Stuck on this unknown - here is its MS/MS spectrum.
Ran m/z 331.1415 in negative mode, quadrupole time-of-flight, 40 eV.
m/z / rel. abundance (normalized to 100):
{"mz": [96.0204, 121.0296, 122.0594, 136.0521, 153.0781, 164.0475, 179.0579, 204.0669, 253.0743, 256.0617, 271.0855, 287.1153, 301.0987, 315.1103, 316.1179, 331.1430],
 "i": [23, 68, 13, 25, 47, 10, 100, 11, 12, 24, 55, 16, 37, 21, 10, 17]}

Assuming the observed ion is [M-H]-, M is 331.1415 + 1.0073 = 332.1488 Da.
Candidates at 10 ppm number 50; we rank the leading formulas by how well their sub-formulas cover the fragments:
C16H20N4O4 +1.0 ppm, 87%
C13H21FN4O5 -2.5 ppm, 75%
C11H21ClN8O2 +3.5 ppm, 68%
C10H21N8O3P +4.1 ppm, 68%
C14H22F2N4OS +1.6 ppm, 54%
Chosen: C16H20N4O4. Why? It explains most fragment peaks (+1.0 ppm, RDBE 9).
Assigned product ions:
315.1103 C15H15N4O4-, loss of CH4
287.1153 C14H15N4O3-, loss of C2H4O
271.0855 C13H11N4O3-, loss of C3H8O
253.0743 C13H9N4O2-, loss of C3H10O2
204.0669 C11H10NO3-, loss of C5H9N3O
179.0579 C7H7N4O2-, loss of C9H12O2
153.0781 C6H9N4O-, loss of C10H10O3
136.0521 C6H6N3O-, loss of C10H13NO3
96.0204 C3H2N3O-, loss of C13H17NO3
Candidate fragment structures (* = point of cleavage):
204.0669 *C(*)NC(=O)c1ccc(OC)c(OC)c1C
179.0579 *C(=O)NC1CCOC1c1ncn[nH]1
153.0781 *NC1CCOC1c1ncn[nH]1
136.0521 *C1CCOC1c1ncn[nH]1
Identification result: 3,4-dimethoxy-2-methyl-N-[(2R,3S)-2-(1H-1,2,4-triazol-5-yl)oxolan-3-yl]benzamide (C16H20N4O4) with SMILES COc1ccc(C(=O)NC2CCOC2c2ncn[nH]2)c(C)c1OC.
